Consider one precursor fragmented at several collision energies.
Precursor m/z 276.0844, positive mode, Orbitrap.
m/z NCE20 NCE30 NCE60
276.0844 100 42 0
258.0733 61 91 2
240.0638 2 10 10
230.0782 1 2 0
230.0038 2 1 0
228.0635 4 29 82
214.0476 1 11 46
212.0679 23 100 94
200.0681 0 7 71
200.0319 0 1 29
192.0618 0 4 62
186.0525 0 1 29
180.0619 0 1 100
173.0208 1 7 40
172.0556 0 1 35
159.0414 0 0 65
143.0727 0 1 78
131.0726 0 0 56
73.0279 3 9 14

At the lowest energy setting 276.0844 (C12H13F3NO3+) is the base peak; at the highest, 180.0619 (C10H8F2N+) is.
PRECURSOR_TYPE:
[M+H]+
Assign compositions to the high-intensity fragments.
258.0733 C12H11F3NO2+, 240.0638 C12H9F3NO+, 228.0635 C11H9F3NO+, 214.0476 C10H7F3NO+, 212.0679 C11H9F3N+, 200.0681 C10H9F3N+, 200.0319 C9H5F3NO+, 192.0618 C11H8F2N+
Predicted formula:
C12H12F3NO3
What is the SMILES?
O=C(O)c1cc(C(F)(F)F)ccc1N1CCOCC1
